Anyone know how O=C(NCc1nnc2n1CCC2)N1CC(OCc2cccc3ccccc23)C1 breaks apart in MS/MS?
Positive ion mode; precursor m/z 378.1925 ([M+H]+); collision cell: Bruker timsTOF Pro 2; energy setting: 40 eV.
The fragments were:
over 30%: m/z 122.072 [C6H8N3+], 165.078 [C7H9N4O+]
5 to 30%: m/z 141.070 [C11H9+], 167.086 [C13H11+]
up to 5%: m/z 155.086 [C12H11+]
